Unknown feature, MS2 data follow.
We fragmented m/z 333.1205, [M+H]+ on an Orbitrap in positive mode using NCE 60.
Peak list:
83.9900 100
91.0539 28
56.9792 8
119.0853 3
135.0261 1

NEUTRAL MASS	332.1129
FRAGMENTS	91.0539 C7H7+, 56.9792 C2HS+
DIAGNOSTIC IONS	91.0539 = benzyl/tropylium
FORMULA	C16H20N4S2
SMILES	CCCSCc1nnc2sc(C(CC)c3ccccc3)nn12
